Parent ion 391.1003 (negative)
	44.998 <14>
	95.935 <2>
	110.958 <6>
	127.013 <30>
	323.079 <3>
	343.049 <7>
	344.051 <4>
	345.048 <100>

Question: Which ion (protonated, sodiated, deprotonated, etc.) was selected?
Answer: [M+Cl]-
Question: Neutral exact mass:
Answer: 356.1307
Question: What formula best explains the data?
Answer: C18H20N4O2S
Question: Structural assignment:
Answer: C1CN(c2ccc(C#N)nc2)CC1N(C)S(=O)(=O)Cc1ccccc1
Question: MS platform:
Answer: Orbitrap ID-X, MSn scans merged into one pseudo-MS2
Question: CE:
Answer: merged NCE 15/20/40/60
